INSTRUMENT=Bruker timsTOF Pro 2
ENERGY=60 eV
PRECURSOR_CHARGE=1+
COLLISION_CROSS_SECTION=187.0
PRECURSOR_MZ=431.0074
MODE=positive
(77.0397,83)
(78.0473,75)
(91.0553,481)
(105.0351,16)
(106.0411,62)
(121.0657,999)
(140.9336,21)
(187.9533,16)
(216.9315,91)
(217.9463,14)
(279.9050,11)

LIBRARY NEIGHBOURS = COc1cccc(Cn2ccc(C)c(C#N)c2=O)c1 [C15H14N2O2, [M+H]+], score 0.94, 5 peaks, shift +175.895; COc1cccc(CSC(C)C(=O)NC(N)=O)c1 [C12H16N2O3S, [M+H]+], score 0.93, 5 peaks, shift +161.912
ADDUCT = [M+H]+
FORMULA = C16H16BrFN2O4S
SMILES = COc1cccc(CN(C)C(=O)c2cc(F)cc(S(N)(=O)=O)c2Br)c1
